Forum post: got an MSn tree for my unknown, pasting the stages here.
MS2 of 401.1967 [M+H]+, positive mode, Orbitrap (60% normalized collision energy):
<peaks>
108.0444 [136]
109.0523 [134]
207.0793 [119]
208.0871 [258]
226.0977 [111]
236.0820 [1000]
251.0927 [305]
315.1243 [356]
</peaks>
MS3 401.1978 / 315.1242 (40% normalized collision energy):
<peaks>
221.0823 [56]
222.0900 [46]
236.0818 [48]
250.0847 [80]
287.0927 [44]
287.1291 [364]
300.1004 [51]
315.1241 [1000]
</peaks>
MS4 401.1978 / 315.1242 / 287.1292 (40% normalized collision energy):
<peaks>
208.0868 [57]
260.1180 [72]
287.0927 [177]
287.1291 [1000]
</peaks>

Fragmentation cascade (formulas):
C24H25N4O2+, minus C5H10O gives C19H15N4O+, minus CO gives C18H15N4+
Q: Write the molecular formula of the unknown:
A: C24H24N4O2
Q: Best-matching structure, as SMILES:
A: CCOc1ccc(Nc2nc3ccccc3nc2Nc2ccc(OCC)cc2)cc1
